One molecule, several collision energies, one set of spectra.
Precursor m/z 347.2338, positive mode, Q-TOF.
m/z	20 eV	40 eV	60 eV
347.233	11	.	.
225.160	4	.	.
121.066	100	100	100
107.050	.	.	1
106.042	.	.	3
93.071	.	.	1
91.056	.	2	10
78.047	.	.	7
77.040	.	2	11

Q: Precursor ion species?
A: [M+H]+
Q: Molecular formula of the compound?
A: C20H30N2O3
Q: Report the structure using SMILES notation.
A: c1(CN2CCCN(C(=O)C3CCOC(C)C3)CC2)ccc(OC)cc1
Q: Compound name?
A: 1-[(4-methoxyphenyl)methyl]-4-(2-methyloxane-4-carbonyl)-1,4-diazepane
